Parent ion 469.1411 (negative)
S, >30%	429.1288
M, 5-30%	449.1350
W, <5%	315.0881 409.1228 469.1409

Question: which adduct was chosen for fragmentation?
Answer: [M-H]-
Question: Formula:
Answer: C23H21F3N6S
Question: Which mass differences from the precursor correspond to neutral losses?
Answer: FH (hydrogen fluoride) to 449.1350
Question: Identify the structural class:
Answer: Organoheterocyclic compounds > Thienopyrimidines
Question: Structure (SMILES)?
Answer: C1CN(Cc2ccc3[nH]c(C#N)cc3c2)CCC1Nc1ncnc2sc(CC(F)(F)F)cc12
Question: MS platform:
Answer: Orbitrap ID-X
Question: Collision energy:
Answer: 20% (normalized)
